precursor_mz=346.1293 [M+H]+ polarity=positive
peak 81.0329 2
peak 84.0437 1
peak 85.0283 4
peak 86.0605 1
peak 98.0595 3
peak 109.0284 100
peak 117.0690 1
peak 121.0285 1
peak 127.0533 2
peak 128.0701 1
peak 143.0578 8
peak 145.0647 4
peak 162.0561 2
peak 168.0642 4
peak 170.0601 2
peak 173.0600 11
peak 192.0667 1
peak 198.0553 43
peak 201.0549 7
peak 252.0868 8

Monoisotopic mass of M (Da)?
345.1212
State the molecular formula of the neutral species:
C18H19NO6
Predicted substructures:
carboxylic acid; amide; benzene ring; morpholine; furan
Structure, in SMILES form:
O=C(O)CC1CN(C(=O)c2occc2COc2ccccc2)CCO1
Identify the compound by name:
2-{4-[3-(phenoxymethyl)furan-2-carbonyl]morpholin-2-yl}acetic acid
Instrument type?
Bruker timsTOF Pro 2
CE:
40 eV
Collision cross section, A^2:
180.8
